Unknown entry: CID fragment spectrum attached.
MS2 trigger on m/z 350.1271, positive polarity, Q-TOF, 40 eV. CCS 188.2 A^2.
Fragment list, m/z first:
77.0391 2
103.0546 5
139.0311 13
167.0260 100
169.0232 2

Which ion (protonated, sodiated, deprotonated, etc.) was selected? [M+H]+. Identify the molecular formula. C17H20ClN3O3. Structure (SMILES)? Cc1cc(Cl)c(C(=O)NCc2nnc(C3CCCOC3)o2)cc1C. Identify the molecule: 2-chloro-4,5-dimethyl-N-{[5-(oxan-3-yl)-1,3,4-oxadiazol-2-yl]methyl}benzamide.
